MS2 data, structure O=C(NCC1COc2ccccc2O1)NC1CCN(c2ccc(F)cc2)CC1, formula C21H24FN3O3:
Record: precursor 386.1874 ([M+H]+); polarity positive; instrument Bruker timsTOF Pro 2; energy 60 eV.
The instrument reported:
MZ         int (%)
178.1033   100
124.0561   81
122.0403   74
150.0717   68
176.0878   24
136.0563   20
95.0293    18
163.0798   15
91.0541    11
148.0556   9
121.0288   9
119.0492   8
147.0450   7
149.0620   7
162.0715   7
CCS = 186.8
